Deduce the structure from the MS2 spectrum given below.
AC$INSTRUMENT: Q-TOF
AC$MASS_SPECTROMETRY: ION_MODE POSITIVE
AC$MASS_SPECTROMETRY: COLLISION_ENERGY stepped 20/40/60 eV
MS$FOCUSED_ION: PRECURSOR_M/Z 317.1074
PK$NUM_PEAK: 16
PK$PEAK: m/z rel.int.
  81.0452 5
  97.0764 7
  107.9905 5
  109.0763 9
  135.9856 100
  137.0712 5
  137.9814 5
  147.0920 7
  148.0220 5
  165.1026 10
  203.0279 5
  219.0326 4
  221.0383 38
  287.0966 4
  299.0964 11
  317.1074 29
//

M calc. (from [M+H]+): 317.1074 - 1.0073 = 316.1001 Da
Of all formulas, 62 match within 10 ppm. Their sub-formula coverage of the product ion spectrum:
C12H17FN4O3S -1.3 ppm, 89%
C9H15F3N4O5 +2.1 ppm, 84%
C15H16N4O2S +2.3 ppm, 96%
C13H21N2O3PS -2.9 ppm, 87%
Fragment-based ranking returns C15H16N4O2S; error = +2.3 ppm, RDBE = 10.
Candidate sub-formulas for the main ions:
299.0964 C15H15N4OS+, loss of water (H2O)
221.0383 C10H9N2O2S+, loss of C5H8N2
165.1026 C9H13N2O+, loss of C6H4N2OS
135.9856 C6H2NOS+, loss of C9H15N3O
109.0763 C6H9N2+, loss of C9H8N2O2S
Fragment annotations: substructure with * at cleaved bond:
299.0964 *CCC(NC(=O)c1sccc1C#N)C(*)c1cnn(CC)c1
221.0383 *C1OCCC1NC(=O)c1sccc1C#N
165.1026 *C1CCOC1c1cnn(CC)c1
135.9856 *C(=O)c1sccc1C#N
We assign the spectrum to 3-cyano-N-[(2R,3S)-2-(1-ethyl-1H-pyrazol-4-yl)oxolan-3-yl]thiophene-2-carboxamide, formula C15H16N4O2S, SMILES CCn1cc(C2OCCC2NC(=O)c2sccc2C#N)cn1.
